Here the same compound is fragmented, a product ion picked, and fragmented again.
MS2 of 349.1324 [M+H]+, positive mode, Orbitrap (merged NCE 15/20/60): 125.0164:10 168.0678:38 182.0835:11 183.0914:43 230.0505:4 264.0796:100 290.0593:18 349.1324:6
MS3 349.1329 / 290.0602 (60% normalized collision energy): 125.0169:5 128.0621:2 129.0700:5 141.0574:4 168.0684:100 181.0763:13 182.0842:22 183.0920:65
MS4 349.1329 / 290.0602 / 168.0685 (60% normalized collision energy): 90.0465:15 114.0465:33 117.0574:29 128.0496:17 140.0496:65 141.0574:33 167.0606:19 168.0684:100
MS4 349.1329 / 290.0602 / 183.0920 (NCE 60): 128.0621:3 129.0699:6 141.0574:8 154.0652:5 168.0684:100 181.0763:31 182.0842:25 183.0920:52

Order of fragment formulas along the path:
C16H21N4O3S+, minus C3H9N gives C13H12N3O3S+, minus C2H4NO3S gives C11H8N2+
C16H21N4O3S+, minus C3H9N gives C13H12N3O3S+, minus CHNO3S gives C12H11N2+
{"formula": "C16H20N4O3S", "smiles": "n1ccc(Nc2cccc(C)c2)c(S(=O)(=O)NC(=O)NC(C)C)c1", "name": "Torasemide"}
